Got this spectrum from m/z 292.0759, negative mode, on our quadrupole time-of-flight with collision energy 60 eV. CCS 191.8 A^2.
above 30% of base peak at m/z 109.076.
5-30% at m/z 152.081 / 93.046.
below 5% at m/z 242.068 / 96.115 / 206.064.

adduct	[M-H]-
candidate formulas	C13H15N3O3S (-0.8 ppm), C16H11F4N (+1.4 ppm), C12H20ClNO3S (-7.0 ppm), C10H16ClF4NO2 (+8.9 ppm); 43 CHNOPSFCl formulas within 10 ppm
formula	C13H15N3O3S
fragments	152.081 C7H10N3O-; 109.076 C6H9N2-; 93.046 C5H5N2-
smiles	CCCc1cc(C(=O)NCc2ccc(C(=O)O)s2)[nH]n1
